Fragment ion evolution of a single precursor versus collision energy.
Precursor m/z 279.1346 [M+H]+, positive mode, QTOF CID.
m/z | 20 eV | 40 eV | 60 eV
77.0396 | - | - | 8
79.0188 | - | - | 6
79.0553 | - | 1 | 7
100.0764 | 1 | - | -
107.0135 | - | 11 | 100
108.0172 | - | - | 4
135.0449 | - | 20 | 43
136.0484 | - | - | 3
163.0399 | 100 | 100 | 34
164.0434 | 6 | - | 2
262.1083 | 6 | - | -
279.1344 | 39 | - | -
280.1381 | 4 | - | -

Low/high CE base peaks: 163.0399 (C9H7O3+) / 107.0135 (C6H3O2+).
FORMULA: C14H18N2O4
SMILES: NCC1CN(C(=O)c2ccc3c(c2)OCCO3)CCO1
NAME: 1-[4-(2,3-dihydro-1,4-benzodioxine-6-carbonyl)morpholin-2-yl]methanamine
